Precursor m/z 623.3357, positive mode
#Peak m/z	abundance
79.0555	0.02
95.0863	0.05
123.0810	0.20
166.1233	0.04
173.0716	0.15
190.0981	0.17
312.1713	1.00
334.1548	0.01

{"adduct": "[2M+H]+", "neutral_mass": "311.1634", "formula": "C18H21N3O2", "rdbe": "10", "groups": "amide; benzene ring", "smiles": "O=C(NCCn1ncc2ccccc2c1=O)C1C2CCCCC21", "instrument": "Bruker timsTOF Pro 2", "collision_energy": "stepped 20/40/60 eV", "ccs": "245.8"}
